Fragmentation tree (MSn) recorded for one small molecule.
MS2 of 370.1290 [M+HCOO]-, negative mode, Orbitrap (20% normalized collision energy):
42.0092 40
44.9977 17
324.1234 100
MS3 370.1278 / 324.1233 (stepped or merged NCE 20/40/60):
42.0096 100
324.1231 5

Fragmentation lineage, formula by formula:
C15H21ClN5O4-, minus CH2O2 gives C14H19ClN5O2-
1. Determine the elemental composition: C14H20ClN5O2
2. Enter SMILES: CCCCn1nnnc1NCc1cc(Cl)c(OC)c(OC)c1
